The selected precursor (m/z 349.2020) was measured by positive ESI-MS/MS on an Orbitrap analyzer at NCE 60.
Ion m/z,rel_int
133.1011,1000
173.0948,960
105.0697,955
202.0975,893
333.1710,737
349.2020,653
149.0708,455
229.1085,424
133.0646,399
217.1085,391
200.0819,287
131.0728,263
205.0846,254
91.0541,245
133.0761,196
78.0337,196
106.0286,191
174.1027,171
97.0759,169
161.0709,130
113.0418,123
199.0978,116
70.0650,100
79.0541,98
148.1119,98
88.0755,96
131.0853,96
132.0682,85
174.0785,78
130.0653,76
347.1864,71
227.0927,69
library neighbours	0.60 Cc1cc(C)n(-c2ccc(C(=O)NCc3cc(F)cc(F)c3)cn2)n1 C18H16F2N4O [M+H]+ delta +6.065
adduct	[M+H]+
formula	C21H24N4O
name	6-(3,5-DIMETHYL-1H-PYRAZOL-1-YL)-N-{[4-(PROPAN-2-YL)PHENYL]METHYL}PYRIDINE-3-CARBOXAMIDE
smiles	Cc1cc(C)n(-c2ccc(C(=O)NCc3ccc(C(C)C)cc3)cn2)n1
